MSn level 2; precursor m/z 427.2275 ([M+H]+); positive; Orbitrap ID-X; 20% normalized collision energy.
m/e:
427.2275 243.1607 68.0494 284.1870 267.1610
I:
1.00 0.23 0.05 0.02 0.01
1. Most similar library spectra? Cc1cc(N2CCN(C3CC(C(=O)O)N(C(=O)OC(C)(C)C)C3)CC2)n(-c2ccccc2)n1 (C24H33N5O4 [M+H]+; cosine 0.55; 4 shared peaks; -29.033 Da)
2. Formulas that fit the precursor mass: C22H30N6OS (+0.1 ppm), C14H31F5N6OS (+0.5 ppm), C19H31FN6O2S (-2.6 ppm), C21H34N2O5S (+3.2 ppm); 55 CHNOPSFCl formulas within 5 ppm
3. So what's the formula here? C22H30N6OS
4. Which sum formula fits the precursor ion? C22H31N6OS+
5. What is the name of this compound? Teneligliptin
6. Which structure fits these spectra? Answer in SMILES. Cc1cc(N2CCN(C3CNC(C(=O)N4CCSC4)C3)CC2)n(-c2ccccc2)n1
